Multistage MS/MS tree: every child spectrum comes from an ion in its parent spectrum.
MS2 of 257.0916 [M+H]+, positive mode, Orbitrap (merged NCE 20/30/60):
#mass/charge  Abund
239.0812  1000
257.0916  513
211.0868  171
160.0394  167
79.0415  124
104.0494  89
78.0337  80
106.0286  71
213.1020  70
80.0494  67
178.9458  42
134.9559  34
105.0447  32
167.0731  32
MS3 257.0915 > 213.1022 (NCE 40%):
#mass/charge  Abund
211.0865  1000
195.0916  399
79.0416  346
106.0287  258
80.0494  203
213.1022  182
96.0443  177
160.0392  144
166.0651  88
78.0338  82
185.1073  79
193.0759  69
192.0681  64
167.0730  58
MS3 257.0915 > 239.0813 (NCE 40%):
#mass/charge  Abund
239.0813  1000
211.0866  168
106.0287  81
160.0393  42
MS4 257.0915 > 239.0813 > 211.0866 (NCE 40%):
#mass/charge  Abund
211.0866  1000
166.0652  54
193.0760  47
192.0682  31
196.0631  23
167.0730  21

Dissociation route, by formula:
C14H13N2O3+ -(CO2)-> C13H13N2O+
C14H13N2O3+ -(H2O)-> C14H11N2O2+ -(CO)-> C13H11N2O+
1. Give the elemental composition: C14H12N2O3
2. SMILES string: Cc1cccc(C(=O)O)c1NC(=O)c1ccncc1
